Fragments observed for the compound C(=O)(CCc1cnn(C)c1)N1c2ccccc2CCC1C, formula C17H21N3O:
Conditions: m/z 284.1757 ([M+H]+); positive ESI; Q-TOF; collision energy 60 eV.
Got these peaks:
95.0609  100, 120.0812  37, 106.0656  17, 77.0393  7, 109.0767  6,
118.0656  6, 132.0445  4, 91.0547  4, 68.0499  3, 103.0545  3,
117.0574  3, 79.0547  3
Collision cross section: 176.0
